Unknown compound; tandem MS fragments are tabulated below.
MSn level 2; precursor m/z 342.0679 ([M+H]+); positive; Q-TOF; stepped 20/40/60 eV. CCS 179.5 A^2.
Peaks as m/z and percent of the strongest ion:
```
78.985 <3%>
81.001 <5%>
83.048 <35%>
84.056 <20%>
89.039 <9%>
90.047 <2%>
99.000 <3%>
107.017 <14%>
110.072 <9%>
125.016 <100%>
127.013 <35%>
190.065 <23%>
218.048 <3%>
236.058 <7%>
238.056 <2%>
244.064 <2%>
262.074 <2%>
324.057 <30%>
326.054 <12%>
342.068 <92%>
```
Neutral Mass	341.0601
Precursor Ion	C14H17ClN3O3S+
Fragments	324.057 C14H15ClN3O2S+, 125.016 C7H6Cl+, 110.072 C5H8N3+, 107.017 C3H7O2S+, 84.056 C3H6N3+
Neutral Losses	H2O (water) to 324.057
Diagnostic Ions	125.016 = chlorobenzyl
Formula	C14H16ClN3O3S
Rdbe	8
Groups	amide; benzene ring; pyrazole; aryl chloride
Smiles	CS(=O)(=O)CCn1ccc(NC(=O)Cc2cccc(Cl)c2)n1
Name	2-(3-chlorophenyl)-N-[1-(2-methanesulfonylethyl)-1H-pyrazol-3-yl]acetamide
